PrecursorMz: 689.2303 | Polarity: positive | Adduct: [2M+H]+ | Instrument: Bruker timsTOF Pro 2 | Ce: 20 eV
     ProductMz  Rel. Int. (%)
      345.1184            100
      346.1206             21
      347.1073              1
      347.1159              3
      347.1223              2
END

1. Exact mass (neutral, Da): 344.1107
2. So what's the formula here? C17H17FN4OS
